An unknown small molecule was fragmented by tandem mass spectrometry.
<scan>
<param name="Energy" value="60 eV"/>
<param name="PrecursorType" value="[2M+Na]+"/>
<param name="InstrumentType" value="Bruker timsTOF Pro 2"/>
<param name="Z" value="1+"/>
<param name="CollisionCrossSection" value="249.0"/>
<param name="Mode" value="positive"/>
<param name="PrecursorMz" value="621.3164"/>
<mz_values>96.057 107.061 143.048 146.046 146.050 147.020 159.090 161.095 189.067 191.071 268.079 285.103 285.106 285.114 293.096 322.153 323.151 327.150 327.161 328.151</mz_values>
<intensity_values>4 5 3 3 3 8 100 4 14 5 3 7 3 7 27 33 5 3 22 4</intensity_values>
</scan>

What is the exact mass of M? 299.1634. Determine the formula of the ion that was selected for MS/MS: C34H42N6NaO4+. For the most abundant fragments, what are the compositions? 322.153 C17H21N3NaO2+, 159.090 C8H12N2Na+, 107.061 C6H7N2+. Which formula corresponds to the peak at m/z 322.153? C17H21N3NaO2+. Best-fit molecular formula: C17H21N3O2. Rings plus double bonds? 9. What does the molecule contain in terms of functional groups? urea, pyridine, furan. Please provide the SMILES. Cc1ccc(CN(C)C(=O)NC2CCCc3occc32)nc1. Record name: 1-methyl-1-[(5-methylpyridin-2-yl)methyl]-3-(4,5,6,7-tetrahydro-1-benzofuran-4-yl)urea.
